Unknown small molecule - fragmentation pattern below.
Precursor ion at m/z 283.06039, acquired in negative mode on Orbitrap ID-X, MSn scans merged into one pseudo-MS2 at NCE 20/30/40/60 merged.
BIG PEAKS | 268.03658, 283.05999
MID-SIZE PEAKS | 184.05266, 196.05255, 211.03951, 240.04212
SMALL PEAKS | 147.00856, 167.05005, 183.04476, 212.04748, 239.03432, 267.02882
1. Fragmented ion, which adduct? [M-H]-
2. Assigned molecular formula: C16H12O5
3. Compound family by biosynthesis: Shikimates and Phenylpropanoids; Isoflavonoids
4. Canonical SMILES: COc1cc2c(=O)c(-c3ccc(O)cc3)coc2cc1O
5. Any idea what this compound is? Glycitein
6. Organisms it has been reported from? Pueraria montana, Glycine max, Trifolium pratense
